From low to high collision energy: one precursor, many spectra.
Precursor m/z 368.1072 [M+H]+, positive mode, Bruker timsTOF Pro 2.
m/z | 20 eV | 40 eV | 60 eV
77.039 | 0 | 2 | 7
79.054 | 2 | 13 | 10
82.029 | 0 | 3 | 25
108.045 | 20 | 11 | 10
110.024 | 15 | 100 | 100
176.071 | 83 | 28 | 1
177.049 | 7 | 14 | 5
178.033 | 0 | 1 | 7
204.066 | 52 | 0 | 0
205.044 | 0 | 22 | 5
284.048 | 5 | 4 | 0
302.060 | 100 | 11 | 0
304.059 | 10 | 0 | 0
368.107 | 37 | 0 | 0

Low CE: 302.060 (C14H12N3O3S+) most intense. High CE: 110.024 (C5H4NO2+) most intense.
From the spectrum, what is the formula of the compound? C19H17N3O3S
Inferred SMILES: N#Cc1c(NC(=O)CN2C(=O)C3C4C=CC(C4)C3C2=O)sc2c1CCC2
